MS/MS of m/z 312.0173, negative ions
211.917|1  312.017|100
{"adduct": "[M-H]-", "formula": "C12H16BrN3S", "precursor_ion": "C12H15BrN3S-", "groups": "tertiary amine, aniline nitrogen, benzene ring, piperazine, aryl bromide", "smiles": "CN1CCN(C(=S)Nc2ccc(Br)cc2)CC1", "instrument": "Orbitrap ID-X", "collision_energy": "20% (normalized)"}
